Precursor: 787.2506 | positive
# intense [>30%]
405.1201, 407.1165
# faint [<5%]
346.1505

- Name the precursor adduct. [2M+Na]+
- Anyone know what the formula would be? C19H19ClN6O
- MS2 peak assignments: 405.1201 C19H19ClN6NaO+
- Instrument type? Bruker timsTOF Pro 2
- CE: 40 eV
- Collision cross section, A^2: 270.1
